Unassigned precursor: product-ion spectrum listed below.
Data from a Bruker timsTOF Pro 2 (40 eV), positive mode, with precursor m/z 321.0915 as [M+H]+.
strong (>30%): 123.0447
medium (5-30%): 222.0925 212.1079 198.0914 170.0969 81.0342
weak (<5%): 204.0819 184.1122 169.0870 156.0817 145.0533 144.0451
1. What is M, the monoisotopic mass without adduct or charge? 320.0831
2. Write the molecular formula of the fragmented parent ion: C15H17N2O4S+
3. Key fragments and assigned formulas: 222.0925 C15H12NO+, 212.1079 C14H14NO+, 198.0914 C13H12NO+, 170.0969 C12H12N+, 123.0447 C7H7O2+
4. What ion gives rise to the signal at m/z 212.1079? C14H14NO+
5. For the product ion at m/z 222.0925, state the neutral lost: H5NO3S
6. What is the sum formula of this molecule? C15H16N2O4S
7. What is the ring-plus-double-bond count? 9
8. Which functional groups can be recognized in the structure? amide, sulfonamide, benzene ring, furan
9. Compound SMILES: Cc1cc(C(=O)N2CCc3ccc(S(N)(=O)=O)cc32)c(C)o1
